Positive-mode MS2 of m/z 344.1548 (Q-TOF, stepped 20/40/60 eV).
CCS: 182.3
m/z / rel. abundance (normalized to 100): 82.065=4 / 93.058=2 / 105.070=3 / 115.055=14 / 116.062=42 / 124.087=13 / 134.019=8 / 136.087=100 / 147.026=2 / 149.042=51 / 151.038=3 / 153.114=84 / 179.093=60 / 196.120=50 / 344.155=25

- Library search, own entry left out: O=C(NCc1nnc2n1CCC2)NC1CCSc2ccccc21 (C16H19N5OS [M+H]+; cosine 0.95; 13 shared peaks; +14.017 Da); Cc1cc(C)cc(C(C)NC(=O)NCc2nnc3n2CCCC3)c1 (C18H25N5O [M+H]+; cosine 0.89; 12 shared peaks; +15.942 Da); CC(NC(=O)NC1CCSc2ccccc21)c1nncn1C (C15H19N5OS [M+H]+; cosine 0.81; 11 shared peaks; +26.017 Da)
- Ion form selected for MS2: [M+H]+
- Elemental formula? C17H21N5OS
- Which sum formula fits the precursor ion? C17H22N5OS+
- Give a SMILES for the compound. O=C(NCc1nnc2n1CCCC2)NC1CCSc2ccccc21
- Name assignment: 1-(3,4-dihydro-2H-1-benzothiopyran-4-yl)-3-({5H,6H,7H,8H-[1,2,4]triazolo[4,3-a]pyridin-3-yl}methyl)urea
